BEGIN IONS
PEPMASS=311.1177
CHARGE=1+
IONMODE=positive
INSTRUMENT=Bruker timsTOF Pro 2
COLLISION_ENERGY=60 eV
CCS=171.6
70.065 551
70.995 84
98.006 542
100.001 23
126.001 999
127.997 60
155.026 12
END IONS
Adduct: [M+H]+. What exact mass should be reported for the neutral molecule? 310.1100. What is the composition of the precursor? C13H19N4O3S+. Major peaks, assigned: 126.001 C5H4NOS+, 98.006 C4H4NS+, 70.065 C4H8N+. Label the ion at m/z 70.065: C4H8N+. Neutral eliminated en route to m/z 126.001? C8H15N3O2. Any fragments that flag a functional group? 70.065 = pyrrolinium (proline/pyrrolidine immonium). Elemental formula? C13H18N4O3S. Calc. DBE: 7. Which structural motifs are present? amide, pyrrolidine. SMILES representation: CNC(=O)C1CCCN1C(=O)CNC(=O)c1cc(C)sn1.
